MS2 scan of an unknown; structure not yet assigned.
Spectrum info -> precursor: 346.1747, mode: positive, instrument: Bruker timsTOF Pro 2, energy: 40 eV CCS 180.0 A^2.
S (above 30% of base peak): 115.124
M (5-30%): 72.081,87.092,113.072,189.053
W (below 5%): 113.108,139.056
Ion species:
[M+H]+
Formula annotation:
C16H22F3N3O2
Functional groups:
methoxy; tertiary amine; urea; benzene ring; trifluoromethyl
Structure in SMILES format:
COc1ccc(C(NC(=O)N2CCCN(C)CC2)C(F)(F)F)cc1
